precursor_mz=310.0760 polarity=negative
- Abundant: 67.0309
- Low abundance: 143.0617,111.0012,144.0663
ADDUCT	[M-H]-
FORMULA	C17H14ClN3O
SMILES	O=C(NCc1ccc(Cl)cc1)c1cccc(-n2cccn2)c1
INSTRUMENT	Bruker timsTOF Pro 2
COLLISION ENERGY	60 eV
CCS	178.5
